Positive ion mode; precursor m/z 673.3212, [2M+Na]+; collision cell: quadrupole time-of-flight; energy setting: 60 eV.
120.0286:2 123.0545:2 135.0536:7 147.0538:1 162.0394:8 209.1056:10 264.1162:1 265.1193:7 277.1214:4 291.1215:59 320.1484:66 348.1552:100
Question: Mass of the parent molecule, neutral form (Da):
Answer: 325.1651
Question: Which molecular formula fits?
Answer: C16H19N7O
Question: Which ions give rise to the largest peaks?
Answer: 348.1552 C16H19N7NaO+, 209.1056 C12H14N2Na+, 162.0394 C4H5N5NaO+, 135.0536 C5H8N2NaO+
Question: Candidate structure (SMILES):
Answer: Cn1nnc(CNC(=O)N2CCCn3c(cc4ccccc43)C2)n1
Question: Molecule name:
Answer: N-[(2-methyl-2H-1,2,3,4-tetrazol-5-yl)methyl]-1H,2H,3H,4H,5H-[1,4]diazepino[1,2-a]indole-2-carboxamide
